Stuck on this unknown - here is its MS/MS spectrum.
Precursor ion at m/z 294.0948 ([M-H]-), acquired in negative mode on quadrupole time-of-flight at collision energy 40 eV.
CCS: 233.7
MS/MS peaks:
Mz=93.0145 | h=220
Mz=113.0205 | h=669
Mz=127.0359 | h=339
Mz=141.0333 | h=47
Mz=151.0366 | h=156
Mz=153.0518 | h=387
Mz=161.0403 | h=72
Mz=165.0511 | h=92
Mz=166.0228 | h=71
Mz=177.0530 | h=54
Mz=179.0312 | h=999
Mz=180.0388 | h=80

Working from [M-H]-: M = 294.0948 + 1.0073 = 295.1021 Da.
Neutral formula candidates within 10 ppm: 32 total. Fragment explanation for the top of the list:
C15H15F2NO3 +0.3 ppm, 100%
C9H16F2N5O2P +3.8 ppm, 100%
C11H11F2N7O +9.4 ppm, 100%
C8H18FN7S2 -9.6 ppm, 98%
Explained-intensity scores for C15H15F2NO3 and C11H11F2N7O are indistinguishable; the molecular formula is C15H15F2NO3 (+0.3 ppm, RDBE 8).
Can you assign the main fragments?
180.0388 C10H6F2O-, loss of C5H8NO2
179.0312 C10H5F2O-, loss of C5H9NO2
165.0511 C10H7F2-, loss of C5H7NO3
161.0403 C10H6FO-, loss of C5H8FNO2
153.0518 C9H7F2-, loss of C6H7NO3
151.0366 C9H5F2-, loss of C6H9NO3
127.0359 C7H5F2-, loss of C8H9NO3
113.0205 C6H3F2-, loss of C9H11NO3
93.0145 C6H2F-, loss of C9H12FNO3
Bond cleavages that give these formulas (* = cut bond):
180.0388 *C(=O)C1CC1c1ccc(F)c(F)c1
179.0312 *C(=O)C1CC1c1ccc(F)c(F)c1
153.0518 *C1CC1c1ccc(F)c(F)c1
151.0366 *C1CC1c1ccc(F)c(F)c1
Everything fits C1(c2ccc(F)c(F)c2)CC1C(=O)N(CC(=O)O)C1CC1, a C15H15F2NO3 molecule.
